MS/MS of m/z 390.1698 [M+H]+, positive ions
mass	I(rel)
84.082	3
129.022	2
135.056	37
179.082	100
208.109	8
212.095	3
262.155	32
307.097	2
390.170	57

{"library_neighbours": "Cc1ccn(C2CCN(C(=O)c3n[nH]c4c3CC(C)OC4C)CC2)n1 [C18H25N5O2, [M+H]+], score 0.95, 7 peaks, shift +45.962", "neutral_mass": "389.1619", "formula": "C19H24ClN5O2", "smiles": "CC1Cc2c(C(=O)N3CCC(Nc4ncccc4Cl)CC3)n[nH]c2C(C)O1", "instrument": "Bruker timsTOF Pro 2", "collision_energy": "20/40/60 eV combined", "ccs": "193.8"}
